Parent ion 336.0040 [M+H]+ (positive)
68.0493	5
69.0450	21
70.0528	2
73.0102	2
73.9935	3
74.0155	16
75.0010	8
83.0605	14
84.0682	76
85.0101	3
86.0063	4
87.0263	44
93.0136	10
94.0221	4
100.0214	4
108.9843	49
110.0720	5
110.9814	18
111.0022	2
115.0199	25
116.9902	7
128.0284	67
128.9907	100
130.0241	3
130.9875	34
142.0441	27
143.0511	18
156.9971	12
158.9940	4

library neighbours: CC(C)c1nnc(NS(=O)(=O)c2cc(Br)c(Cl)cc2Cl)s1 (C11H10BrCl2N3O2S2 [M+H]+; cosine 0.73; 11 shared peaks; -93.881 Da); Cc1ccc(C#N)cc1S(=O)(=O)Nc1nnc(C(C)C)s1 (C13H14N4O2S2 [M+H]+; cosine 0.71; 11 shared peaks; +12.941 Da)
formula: C11H11ClFN3O2S2
precursor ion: C11H12ClFN3O2S2+
fragments: 128.9907 C6H3ClF+; 108.9843 C6H2Cl+; 93.0136 C6H2F+
rdbe: 7
smiles: CC(C)c1nnc(NS(=O)(=O)c2cc(F)ccc2Cl)s1
instrument: Bruker timsTOF Pro 2
collision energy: 60 eV
ccs: 167.7
